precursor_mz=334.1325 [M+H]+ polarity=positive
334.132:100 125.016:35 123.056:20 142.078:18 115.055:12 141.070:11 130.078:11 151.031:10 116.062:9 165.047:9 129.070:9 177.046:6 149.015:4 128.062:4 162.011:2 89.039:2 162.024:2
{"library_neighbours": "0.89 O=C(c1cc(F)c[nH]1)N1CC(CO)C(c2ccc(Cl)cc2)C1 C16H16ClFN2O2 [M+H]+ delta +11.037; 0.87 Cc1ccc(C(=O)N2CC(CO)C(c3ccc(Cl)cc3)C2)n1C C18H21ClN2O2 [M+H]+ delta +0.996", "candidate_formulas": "C10H20ClN9S (+0.4 ppm), C17H20ClN3O2 (+2.5 ppm), C15H25ClNO3P (-2.5 ppm), C13H24N3O3PS (-7.1 ppm), C15H19ClF3N3 (+9.8 ppm); 59 CHNOPSFCl formulas within 10 ppm", "formula": "C17H20ClN3O2", "fragments": "142.078 C11H10+, 125.016 C7H6Cl+, 123.056 C6H7N2O+", "smiles": "c1(C)cnn(C)c1C(=O)N1CC(CO)C(c2ccc(Cl)cc2)C1", "instrument": "Bruker timsTOF Pro 2", "collision_energy": "20/40/60 eV combined", "ccs": "185.4"}
